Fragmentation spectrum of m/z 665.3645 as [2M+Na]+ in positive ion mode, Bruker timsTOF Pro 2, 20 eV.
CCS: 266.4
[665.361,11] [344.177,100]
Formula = C17H27N3OS
Fragments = 344.177 C17H27N3NaOS+
